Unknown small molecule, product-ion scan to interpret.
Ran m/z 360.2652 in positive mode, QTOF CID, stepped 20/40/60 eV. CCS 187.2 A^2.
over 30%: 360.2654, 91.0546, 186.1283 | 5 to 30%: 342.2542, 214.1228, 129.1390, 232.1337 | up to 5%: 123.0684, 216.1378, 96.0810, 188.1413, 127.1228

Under [M+H]+, neutral M equals 360.2652 - 1.0073 = 359.2579 Da.
The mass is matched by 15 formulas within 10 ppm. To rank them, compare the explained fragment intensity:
C21H33N3O2 +1.8 ppm, 99%
C17H29N9 +9.3 ppm, 84%
C26H33N -9.4 ppm, 71%
C14H30FN9O +6.1 ppm, 66%
C16H31F2N7 -8.3 ppm, 58%
Checked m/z 342.2542 again - fits C21H32N3O+ under C21H33N3O2, nothing fits under C17H29N9.
The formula C21H33N3O2 best accounts for the observed fragments, at +1.8 ppm and RDBE 7.
Diagnostic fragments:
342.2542 C21H32N3O+, loss of water (H2O)
232.1337 C14H18NO2+, loss of C7H16N2
214.1228 C14H16NO+, loss of C7H18N2O
186.1283 C13H16N+, loss of C8H18N2O2
129.1390 C7H17N2+, loss of C14H17NO2
123.0684 C7H9NO+, loss of C14H25N2O
91.0546 C7H7+, loss of C14H27N3O2; benzyl/tropylium
Fragments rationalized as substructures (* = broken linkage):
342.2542 *C1(CC(=O)N2CCCN(CC)CC2)CCCN(Cc2ccccc2)C1
232.1337 *C(=O)CC1(O)CCCN(Cc2ccccc2)C1
214.1228 *C(=O)CC1(*)CCCN(Cc2ccccc2)C1
186.1283 *CC1(*)CCCN(Cc2ccccc2)C1
All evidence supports C21H33N3O2 with the connectivity C1CCN(Cc2ccccc2)CC1(O)CC(=O)N1CCCN(CC)CC1.
